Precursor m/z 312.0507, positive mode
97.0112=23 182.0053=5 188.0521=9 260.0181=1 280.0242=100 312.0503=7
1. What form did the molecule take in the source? [M+H]+
2. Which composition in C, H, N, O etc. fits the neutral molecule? C14H11F2NO3S
3. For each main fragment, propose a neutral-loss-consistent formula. 280.0242 C13H8F2NO2S+, 188.0521 C8H8F2NO2+, 97.0112 C5H5S+
4. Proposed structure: COC(=O)c1cc(NC(=O)Cc2ccsc2)c(F)cc1F
5. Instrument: Bruker timsTOF Pro 2
6. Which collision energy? 20 eV
7. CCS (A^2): 170.5
